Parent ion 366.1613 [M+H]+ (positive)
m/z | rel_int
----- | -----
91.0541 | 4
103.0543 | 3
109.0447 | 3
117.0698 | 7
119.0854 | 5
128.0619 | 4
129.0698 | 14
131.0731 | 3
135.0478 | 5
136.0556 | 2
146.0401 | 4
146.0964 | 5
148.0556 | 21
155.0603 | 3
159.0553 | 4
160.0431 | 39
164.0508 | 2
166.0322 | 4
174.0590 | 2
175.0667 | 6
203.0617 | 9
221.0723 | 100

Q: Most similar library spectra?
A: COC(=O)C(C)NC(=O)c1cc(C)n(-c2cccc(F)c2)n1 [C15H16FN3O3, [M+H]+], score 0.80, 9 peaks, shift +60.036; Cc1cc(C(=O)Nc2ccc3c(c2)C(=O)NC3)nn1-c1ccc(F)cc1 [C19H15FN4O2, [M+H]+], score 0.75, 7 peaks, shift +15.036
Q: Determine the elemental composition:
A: C21H20FN3O2
Q: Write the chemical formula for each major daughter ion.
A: 203.0617 C11H8FN2O+, 160.0431 C9H5FN2+, 129.0698 C10H9+
Q: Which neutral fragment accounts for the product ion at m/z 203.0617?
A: C10H13NO
Q: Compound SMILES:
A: Cc1cc(F)ccc1-n1ccc(C(=O)N2CCc3ccccc3C2CO)n1
Q: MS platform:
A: Orbitrap ID-X
Q: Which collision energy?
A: NCE 60
